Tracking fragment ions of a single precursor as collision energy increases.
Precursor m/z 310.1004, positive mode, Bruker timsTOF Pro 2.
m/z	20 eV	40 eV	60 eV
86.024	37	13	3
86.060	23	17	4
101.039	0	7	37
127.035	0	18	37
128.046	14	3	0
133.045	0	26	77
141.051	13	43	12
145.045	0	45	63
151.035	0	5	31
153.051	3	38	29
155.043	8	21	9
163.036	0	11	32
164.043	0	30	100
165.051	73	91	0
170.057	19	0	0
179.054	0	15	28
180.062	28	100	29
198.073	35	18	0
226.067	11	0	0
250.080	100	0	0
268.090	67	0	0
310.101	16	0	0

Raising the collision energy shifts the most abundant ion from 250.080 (C12H10F2N3O+) to 164.043 (C10H6F2+).
1. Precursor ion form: [M+H]+
2. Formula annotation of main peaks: 268.090 C12H12F2N3O2+, 250.080 C12H10F2N3O+, 226.067 C11H10F2NO2+, 198.073 C10H10F2NO+, 180.062 C10H8F2N+, 170.057 C6H8N3O3+, 165.051 C10H7F2+, 164.043 C10H6F2+
3. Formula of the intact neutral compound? C14H13F2N3O3
4. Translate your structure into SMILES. O=C(c1noc(C)n1)N1CC(O)CC1c1ccc(F)c(F)c1
